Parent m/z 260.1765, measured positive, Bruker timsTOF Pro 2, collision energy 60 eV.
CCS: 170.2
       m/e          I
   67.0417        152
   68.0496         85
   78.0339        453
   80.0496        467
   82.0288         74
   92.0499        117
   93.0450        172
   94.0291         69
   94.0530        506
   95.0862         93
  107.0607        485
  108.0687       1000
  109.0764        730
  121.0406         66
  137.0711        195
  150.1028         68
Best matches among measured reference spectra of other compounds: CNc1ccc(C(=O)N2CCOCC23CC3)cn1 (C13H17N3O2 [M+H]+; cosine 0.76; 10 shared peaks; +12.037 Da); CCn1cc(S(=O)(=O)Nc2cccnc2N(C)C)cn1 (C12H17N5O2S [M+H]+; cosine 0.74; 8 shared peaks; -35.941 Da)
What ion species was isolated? [M+H]+
What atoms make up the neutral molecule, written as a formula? C15H21N3O
What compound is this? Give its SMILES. CNc1cc(C(=O)N2CC3CCCCC3C2)ccn1
